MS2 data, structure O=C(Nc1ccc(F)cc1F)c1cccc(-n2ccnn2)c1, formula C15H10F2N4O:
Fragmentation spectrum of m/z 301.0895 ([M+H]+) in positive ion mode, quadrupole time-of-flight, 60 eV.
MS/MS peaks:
strong (>30%): 75.024 76.032 89.039 101.020 116.050 128.031 [C6H4F2N+] 145.064 151.036 206.042
medium (5-30%): 91.042 91.055 104.026 117.045 144.056 [C8H6N3+] 203.055 [C12H7F2N+]
